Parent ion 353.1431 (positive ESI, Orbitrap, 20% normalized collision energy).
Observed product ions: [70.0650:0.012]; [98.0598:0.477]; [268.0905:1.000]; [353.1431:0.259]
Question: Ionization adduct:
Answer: [M+H]+
Question: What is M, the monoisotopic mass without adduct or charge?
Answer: 352.1358
Question: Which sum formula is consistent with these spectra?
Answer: C19H20N4OS
Question: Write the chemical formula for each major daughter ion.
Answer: 268.0905 C15H14N3S+; 98.0598 C5H8NO+
Question: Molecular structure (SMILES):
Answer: CCc1cc2c(Nc3ccc(CN4CCCC4=O)cc3)ncnc2s1
